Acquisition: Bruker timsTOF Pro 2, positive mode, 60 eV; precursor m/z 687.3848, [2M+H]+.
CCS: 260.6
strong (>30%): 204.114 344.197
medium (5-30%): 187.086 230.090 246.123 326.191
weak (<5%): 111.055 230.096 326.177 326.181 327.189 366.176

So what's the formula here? C19H25N3O3
Which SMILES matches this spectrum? Cn1c(CNC(=O)CC2(O)CCCCC2)cc(=O)n1-c1ccccc1
What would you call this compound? 2-(1-hydroxycyclohexyl)-N-[(2-methyl-5-oxo-1-phenyl-2,5-dihydro-1H-pyrazol-3-yl)methyl]acetamide
